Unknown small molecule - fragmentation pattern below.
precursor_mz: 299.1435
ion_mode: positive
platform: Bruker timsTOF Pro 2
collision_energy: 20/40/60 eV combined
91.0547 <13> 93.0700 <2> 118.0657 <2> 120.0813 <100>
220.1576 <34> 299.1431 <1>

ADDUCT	[M+H]+
FORMULA	C14H22N2O3S
SMILES	CCN(CC)C(=O)CN(c1ccccc1C)S(C)(=O)=O
